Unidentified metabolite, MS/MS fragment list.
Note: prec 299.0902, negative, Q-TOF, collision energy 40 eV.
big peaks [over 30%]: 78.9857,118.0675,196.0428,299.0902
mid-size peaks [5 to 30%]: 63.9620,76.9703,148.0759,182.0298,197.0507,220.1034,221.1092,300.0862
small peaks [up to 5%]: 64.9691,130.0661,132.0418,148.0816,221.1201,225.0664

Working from [M-H]-: M = 299.0902 + 1.0073 = 300.0975 Da.
Entry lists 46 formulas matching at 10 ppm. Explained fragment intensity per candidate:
C10H21FN2O3S2 -1.0 ppm, 70%
C13H20N2O2S2 +2.9 ppm, 82%
C10H18F2N2O4S +6.5 ppm, 76%
The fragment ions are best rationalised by C13H20N2O2S2 (delta +2.9 ppm, RDBE 5).
Explained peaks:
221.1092 C12H17N2S-, loss of CH2O2S
220.1034 C12H16N2S-, loss of CH3O2S
197.0507 C9H11NO2S-, loss of C4H8NS
196.0428 C9H10NO2S-, loss of C4H9NS
118.0675 C8H8N-, loss of C5H11NO2S2
78.9857 CH3O2S-, loss of C12H16N2S
76.9703 CHO2S-, loss of C12H18N2S
63.9620 O2S-, loss of C13H19N2S
Observed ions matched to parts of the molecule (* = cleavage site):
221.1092 *Nc1cccc(CN2CCSCC2)c1C
220.1034 *Nc1cccc(CN2CCSCC2)c1C
197.0507 *Cc1cccc(NS(C)(=O)=O)c1C
196.0428 *Cc1cccc(NS(C)(=O)=O)c1C
Record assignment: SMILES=Cc1c(CN2CCSCC2)cccc1NS(C)(=O)=O; formula=C13H20N2O2S2
